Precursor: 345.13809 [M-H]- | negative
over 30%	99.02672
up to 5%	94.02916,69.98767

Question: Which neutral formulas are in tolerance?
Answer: C11H25Cl2FN6O (+0.8 ppm), C17H22N4O2S (-2.8 ppm), C17H28ClO3P (-3.2 ppm), C18H28Cl2O2 (-3.7 ppm); 36 CHNOPSFCl formulas within 5 ppm
Question: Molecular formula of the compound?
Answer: C17H22N4O2S
Question: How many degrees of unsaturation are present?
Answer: 9
Question: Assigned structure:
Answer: n1nc(CCC)c(C(=O)NC2CCC(Oc3ccccn3)CC2)s1
Question: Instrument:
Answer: Orbitrap ID-X
Question: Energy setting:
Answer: NCE 20
